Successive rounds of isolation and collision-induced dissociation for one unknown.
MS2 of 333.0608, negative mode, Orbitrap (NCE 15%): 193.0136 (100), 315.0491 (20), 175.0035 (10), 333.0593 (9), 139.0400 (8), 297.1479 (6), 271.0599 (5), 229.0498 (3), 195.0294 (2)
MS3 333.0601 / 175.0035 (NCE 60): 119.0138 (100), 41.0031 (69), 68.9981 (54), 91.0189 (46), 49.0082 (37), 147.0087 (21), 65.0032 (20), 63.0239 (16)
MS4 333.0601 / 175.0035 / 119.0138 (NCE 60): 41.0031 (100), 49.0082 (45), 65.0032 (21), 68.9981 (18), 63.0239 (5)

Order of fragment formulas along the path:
C16H13O8-, minus C7H10O4 gives C9H3O4-, minus C2O2 gives C7H3O2-
{"adduct": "[M-H]-", "formula": "C16H14O8", "class": "Phenylpropanoids and polyketides > Flavonoids > Flavans", "np_class": "Shikimates and Phenylpropanoids / Flavonoids / Dihydroflavonols", "smiles": "Oc1cc(C2Oc3cc(O)c(C)c(O)c3C(=O)C2O)cc(O)c1O", "name": "Cedrin"}
